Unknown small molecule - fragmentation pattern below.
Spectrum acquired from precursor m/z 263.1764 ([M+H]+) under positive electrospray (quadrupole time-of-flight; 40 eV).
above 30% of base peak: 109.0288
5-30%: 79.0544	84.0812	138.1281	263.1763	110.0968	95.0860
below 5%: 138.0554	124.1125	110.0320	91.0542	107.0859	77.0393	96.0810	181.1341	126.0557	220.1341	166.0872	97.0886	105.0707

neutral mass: 262.1681
precursor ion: C15H23N2O2+
fragments: 138.1281 C9H16N+, 138.0554 C7H8NO2+, 124.1125 C8H14N+, 110.0968 C7H12N+, 109.0288 C6H5O2+, 95.0860 C7H11+, 84.0812 C5H10N+, 79.0544 C6H7+
formula: C15H22N2O2
smiles: Cc1ccoc1C(=O)N1CCCC1C1CCCN1C
name: 1-methyl-1'-(3-methylfuran-2-carbonyl)-2,2'-bipyrrolidine
